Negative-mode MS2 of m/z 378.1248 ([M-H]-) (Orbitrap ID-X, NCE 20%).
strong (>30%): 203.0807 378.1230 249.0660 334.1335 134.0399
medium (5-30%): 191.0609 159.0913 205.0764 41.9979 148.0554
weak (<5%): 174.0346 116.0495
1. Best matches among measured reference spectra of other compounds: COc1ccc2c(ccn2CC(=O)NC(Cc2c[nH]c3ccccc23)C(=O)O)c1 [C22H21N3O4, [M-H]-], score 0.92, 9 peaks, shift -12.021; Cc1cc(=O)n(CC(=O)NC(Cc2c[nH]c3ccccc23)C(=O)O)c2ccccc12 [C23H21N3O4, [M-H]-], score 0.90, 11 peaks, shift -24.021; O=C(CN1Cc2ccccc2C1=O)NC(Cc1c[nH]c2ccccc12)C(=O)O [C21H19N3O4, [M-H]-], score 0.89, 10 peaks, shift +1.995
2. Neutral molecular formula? C21H18FN3O3
3. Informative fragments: 41.9979 = cyanate
4. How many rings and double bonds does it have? 14
5. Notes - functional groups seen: carboxylic acid, amide, benzene ring, indole, aryl fluoride
6. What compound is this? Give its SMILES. C(c1c[nH]c2ccccc12)C(NC(=O)Cn1ccc2ccc(F)cc21)C(=O)O
